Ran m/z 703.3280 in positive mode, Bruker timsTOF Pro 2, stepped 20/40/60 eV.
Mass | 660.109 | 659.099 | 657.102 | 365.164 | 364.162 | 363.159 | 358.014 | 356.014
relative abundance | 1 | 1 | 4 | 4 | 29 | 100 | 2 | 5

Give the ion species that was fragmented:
[2M+Na]+
Give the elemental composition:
C19H21FN4O
What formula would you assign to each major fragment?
363.159 C19H21FN4NaO+
